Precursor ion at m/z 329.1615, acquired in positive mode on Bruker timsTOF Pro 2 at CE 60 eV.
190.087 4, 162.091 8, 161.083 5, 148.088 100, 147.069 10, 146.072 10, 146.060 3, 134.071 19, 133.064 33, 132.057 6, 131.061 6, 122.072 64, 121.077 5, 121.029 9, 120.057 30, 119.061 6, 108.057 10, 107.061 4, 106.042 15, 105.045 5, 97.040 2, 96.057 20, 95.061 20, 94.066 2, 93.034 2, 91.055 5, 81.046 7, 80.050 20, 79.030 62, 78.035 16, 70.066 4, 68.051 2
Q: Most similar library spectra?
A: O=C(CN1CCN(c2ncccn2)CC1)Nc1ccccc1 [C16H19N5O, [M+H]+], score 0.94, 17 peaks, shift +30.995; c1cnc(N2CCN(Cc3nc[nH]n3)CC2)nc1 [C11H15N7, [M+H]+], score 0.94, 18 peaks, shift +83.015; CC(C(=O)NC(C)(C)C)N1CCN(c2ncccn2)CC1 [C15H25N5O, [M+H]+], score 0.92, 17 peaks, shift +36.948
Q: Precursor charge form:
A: [M+H]+
Q: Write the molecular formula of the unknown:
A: C17H20N4O3
Q: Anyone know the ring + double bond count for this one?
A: 10
Q: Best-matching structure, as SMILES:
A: O=C(O)c1ccccc1OCCN1CCN(c2ncccn2)CC1
